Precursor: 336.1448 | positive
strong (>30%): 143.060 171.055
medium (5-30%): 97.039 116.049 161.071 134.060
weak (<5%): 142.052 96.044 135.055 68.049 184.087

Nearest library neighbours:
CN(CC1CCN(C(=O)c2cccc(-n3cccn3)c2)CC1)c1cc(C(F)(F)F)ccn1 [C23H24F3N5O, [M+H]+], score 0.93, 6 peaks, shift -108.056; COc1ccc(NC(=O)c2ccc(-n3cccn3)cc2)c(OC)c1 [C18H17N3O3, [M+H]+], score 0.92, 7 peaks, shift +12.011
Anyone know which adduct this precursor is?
[M+H]+
Formula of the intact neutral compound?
C18H17N5O2
Which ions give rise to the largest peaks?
171.055 C10H7N2O+; 143.060 C9H7N2+; 97.039 C4H5N2O+
Propose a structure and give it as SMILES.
O=C(c1cccc(-n2cccn2)c1)N1CCC(Oc2ncccn2)C1
Instrument:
Orbitrap ID-X
CE:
60% (normalized)
